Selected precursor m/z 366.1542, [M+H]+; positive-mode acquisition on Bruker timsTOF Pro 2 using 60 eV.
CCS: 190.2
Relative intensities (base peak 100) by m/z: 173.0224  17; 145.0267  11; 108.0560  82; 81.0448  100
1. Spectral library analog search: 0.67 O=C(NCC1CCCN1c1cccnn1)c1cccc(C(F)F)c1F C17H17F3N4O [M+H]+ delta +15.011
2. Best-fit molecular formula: C17H18F3N5O
3. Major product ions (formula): 173.0224 C8H4F3O+, 145.0267 C7H4F3+, 108.0560 C5H6N3+, 81.0448 C4H5N2+
4. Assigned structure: Nc1cnc(CN2CCN(C(=O)c3cccc(C(F)(F)F)c3)CC2)cn1
